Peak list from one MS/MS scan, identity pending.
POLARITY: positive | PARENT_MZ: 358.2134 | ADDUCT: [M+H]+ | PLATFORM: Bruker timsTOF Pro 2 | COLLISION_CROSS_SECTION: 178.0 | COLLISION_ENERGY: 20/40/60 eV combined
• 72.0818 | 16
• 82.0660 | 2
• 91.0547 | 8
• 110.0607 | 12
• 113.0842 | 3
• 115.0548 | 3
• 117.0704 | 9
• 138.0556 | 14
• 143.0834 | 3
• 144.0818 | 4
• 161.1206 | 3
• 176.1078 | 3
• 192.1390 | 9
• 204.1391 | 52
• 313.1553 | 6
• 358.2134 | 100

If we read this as [M+H]+, the neutral should be 358.2134 - 1.0073 = 357.2061 Da.
The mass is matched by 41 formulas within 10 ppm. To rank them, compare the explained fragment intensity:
C20H27N3O3 +2.5 ppm, 86%
C14H28N7O2P +5.4 ppm, 86%
C13H24FN9O2 +6.8 ppm, 86%
Equal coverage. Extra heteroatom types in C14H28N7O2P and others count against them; C20H27N3O3 stands (+2.5 ppm, RDBE 9).
Interpretation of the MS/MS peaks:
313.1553 C18H21N2O3+, loss of dimethylamine or ethylamine (C2H7N)
204.1391 C13H18NO+, loss of C7H10N2O2
192.1390 C12H18NO+, loss of C8H10N2O2
144.0818 C10H10N+, loss of C10H18N2O3
138.0556 C7H8NO2+, loss of C13H20N2O
117.0704 C9H9+, loss of C11H19N3O3
110.0607 C6H8NO+, loss of C14H20N2O2
91.0547 C7H7+, loss of C13H21N3O3; benzyl/tropylium
72.0818 C4H10N+, loss of C16H18N2O3
Substructure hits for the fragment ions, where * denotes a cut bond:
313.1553 *CCOC(CNC(=O)Cc1c(C)noc1C)C(*)c1ccccc1
204.1391 *CC1OCCN(CC)C1c1ccccc1
192.1390 *C1OCCN(CC)C1c1ccccc1
144.0818 *CN(CC)C(*)c1ccccc1
Verdict: 2-(3,5-dimethyl-1,2-oxazol-4-yl)-N-{[(2S,3S)-4-ethyl-3-phenylmorpholin-2-yl]methyl}acetamide, formula C20H27N3O3, SMILES CCN1CCOC(CNC(=O)Cc2c(C)noc2C)C1c1ccccc1.
